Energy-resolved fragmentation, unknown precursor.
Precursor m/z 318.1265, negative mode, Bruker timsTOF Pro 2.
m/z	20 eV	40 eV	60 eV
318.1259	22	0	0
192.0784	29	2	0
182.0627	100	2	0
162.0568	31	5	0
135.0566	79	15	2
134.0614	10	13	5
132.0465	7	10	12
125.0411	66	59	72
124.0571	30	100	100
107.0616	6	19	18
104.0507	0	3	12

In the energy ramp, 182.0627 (C9H9FNO2-) starts as the base peak and 124.0571 (C7H7FN-) ends as it.
adduct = [M-H]-
fragments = 182.0627 C9H9FNO2-; 135.0566 C7H7N2O-; 134.0614 C8H8NO-; 125.0411 C7H6FO-; 124.0571 C7H7FN-; 107.0616 C6H7N2-; 104.0507 C7H6N-
formula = C16H18FN3O3
name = 2-(2-fluoro-5-methylphenoxy)-N-[3-(1H-imidazol-2-yl)oxolan-3-yl]acetamide
smiles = Cc1ccc(F)c(OCC(=O)NC2(c3ncc[nH]3)CCOC2)c1
